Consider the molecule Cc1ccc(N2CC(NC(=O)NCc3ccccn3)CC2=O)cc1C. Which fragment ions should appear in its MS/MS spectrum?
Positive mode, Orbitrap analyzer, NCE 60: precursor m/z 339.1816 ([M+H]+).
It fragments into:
big peaks: 110.0600,109.0760 [C6H9N2+],188.1071 [C12H14NO+]. mid-size peaks: 135.0553 [C7H7N2O+],160.1122 [C11H14N+],92.0495 [C6H6N+],146.0965 [C10H12N+],145.0886 [C10H11N+]. small peaks: 65.0386,132.0808 [C9H10N+],105.0699 [C8H9+],131.0730 [C9H9N+].
